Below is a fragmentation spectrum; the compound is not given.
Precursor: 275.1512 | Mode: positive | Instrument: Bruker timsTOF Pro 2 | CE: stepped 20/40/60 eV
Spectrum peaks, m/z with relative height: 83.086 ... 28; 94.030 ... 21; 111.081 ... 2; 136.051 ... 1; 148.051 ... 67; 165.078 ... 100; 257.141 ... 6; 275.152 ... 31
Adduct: [M+H]+
Neutral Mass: 274.1430
Precursor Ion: C14H19N4O2+
Fragments: 257.141 C14H17N4O+; 165.078 C7H9N4O+; 148.051 C7H6N3O+; 83.086 C6H11+
Formula: C14H18N4O2
Rdbe: 8
Smiles: O=C(NCc1nc(-c2ccco2)n[nH]1)C1CCCCC1
